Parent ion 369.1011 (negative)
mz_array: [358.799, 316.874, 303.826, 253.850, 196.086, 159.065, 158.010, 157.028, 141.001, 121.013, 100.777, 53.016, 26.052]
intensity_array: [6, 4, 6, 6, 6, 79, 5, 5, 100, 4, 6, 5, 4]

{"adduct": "[M-H]-", "formula": "C18H18N4O3S", "name": "2-(propane-2-sulfonyl)-N-[3-(4H-1,2,4-triazol-3-yl)phenyl]benzamide", "smiles": "CC(C)S(=O)(=O)c1ccccc1C(=O)Nc1cccc(-c2ncn[nH]2)c1", "instrument": "Bruker timsTOF Pro 2", "collision_energy": "40 eV", "ccs": "191.9"}
